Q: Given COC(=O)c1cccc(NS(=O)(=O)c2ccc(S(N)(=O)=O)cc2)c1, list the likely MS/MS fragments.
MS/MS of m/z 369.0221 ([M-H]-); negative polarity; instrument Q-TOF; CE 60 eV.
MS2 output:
strong (>30%): 77.966 91.043 135.032 141.001 150.056 166.066 167.074 225.079 231.036
medium (5-30%): 90.035 93.035 149.048 156.012 165.059 182.060 224.071
CCS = 182.2
